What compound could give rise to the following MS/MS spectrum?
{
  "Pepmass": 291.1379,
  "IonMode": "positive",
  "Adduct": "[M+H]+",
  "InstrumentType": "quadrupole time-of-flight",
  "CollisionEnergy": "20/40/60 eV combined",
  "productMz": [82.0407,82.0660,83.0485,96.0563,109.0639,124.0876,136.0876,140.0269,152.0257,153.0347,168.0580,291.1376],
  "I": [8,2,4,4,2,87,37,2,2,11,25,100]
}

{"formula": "C15H19ClN4", "smiles": "CCc1ccc(NCc2nnc3n2CCCC3)cc1Cl"}
